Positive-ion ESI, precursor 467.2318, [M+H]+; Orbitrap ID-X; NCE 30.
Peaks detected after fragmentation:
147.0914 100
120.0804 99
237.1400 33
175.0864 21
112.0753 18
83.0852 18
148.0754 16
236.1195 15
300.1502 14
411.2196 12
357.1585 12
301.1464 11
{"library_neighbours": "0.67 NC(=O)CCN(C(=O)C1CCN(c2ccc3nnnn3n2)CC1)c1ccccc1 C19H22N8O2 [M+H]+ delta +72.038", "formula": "C23H27FN8O2", "smiles": "O=C(Nc1ccc(F)c(NC(=O)C2CCCCC2)c1)C1CCN(c2ccc3nnnn3n2)CC1"}
